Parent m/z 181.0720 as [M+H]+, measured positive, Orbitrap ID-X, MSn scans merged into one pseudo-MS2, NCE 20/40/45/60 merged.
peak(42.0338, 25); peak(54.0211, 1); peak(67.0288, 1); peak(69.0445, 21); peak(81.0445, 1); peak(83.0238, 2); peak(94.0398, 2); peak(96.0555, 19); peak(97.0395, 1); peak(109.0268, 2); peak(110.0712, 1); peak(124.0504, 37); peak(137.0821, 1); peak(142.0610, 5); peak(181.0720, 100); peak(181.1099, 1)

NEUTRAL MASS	180.0647
FORMULA	C7H8N4O2
NP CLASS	Alkaloids > Pseudoalkaloids > Purine alkaloids
SMILES	Cn1c(=O)c2[nH]cnc2n(C)c1=O
NAME	theophylline
REPORTED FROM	Paullinia cupana, Ilex paraguariensis, Theobroma cacao and others
